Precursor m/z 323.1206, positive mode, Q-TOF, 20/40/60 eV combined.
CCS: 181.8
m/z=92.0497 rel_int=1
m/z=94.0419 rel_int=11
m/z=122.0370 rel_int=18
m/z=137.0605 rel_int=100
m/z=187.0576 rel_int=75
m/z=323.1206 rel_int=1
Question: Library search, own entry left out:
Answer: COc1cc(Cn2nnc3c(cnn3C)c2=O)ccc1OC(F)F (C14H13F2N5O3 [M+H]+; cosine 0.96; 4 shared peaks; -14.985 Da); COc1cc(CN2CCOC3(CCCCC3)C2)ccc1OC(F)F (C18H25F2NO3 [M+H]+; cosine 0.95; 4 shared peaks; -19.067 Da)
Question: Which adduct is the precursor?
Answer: [M+H]+
Question: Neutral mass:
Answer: 322.1129
Question: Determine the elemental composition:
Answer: C16H16F2N2O3
Question: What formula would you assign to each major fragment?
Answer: 187.0576 C9H9F2O2+; 94.0419 C6H6O+
Question: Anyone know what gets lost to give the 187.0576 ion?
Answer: C7H8N2O
Question: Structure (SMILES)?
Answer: COc1cc(CNC(=O)c2cccc(C)n2)ccc1OC(F)F
